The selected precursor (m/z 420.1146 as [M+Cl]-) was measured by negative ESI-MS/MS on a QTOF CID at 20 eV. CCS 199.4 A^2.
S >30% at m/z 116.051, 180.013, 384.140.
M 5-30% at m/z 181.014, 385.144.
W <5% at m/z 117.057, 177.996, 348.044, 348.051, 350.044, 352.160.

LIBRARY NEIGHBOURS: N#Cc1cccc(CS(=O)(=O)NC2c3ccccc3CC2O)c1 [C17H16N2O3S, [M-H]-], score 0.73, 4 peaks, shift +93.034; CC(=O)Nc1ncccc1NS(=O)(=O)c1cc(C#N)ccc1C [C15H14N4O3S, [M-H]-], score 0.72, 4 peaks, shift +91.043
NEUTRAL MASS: 385.1460
FORMULA: C20H23N3O3S
PRECURSOR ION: C20H23ClN3O3S-
FRAGMENTS: 384.140 C20H22N3O3S-, 180.013 C8H6NO2S-, 177.996 C8H4NO2S-, 116.051 C8H6N-
SMILES: Cc1cc(C)c(NC(=O)CN(C)S(=O)(=O)Cc2ccc(C#N)cc2)c(C)c1
